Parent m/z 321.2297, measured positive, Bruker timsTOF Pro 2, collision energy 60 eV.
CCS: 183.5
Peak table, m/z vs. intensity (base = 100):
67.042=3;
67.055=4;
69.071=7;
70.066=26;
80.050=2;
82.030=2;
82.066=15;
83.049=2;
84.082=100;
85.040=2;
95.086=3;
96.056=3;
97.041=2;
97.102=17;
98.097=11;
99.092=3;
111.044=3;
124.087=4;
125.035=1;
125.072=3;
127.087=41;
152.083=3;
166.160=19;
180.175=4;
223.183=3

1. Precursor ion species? [M+H]+
2. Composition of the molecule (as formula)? C17H28N4O2
3. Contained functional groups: amide; tertiary amine; pyrrolidine
4. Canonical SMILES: CCc1nc(C(=O)NCC2CCCN2CC2CCCCC2)no1
